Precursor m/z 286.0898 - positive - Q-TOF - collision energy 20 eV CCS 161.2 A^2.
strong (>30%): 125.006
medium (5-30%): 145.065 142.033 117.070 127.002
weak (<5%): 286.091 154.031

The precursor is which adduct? [M+H-H2O]+
Which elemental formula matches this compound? C16H17NO3S
Which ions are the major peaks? 145.065 C10H9O+; 142.033 C6H8NOS+; 125.006 C6H5OS+; 117.070 C9H9+
Groups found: carboxylic acid; amide; benzene ring; thiophene
2D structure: Cc1ccc(C(=O)NCC(Cc2ccccc2)C(=O)O)s1
